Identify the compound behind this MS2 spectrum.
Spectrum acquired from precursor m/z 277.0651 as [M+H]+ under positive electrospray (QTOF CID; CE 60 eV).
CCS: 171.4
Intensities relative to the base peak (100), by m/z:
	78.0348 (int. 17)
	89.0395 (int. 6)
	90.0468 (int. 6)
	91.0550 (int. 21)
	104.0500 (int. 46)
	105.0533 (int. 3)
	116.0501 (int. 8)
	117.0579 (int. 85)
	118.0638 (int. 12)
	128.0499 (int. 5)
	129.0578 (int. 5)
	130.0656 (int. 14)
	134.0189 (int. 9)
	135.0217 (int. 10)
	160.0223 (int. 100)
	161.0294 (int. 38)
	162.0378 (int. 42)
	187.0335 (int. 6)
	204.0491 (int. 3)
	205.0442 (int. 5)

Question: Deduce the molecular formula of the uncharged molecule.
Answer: C13H12N2O3S
Question: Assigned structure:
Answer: CC(NC(=O)c1ccc(-c2cccnc2)s1)C(=O)O
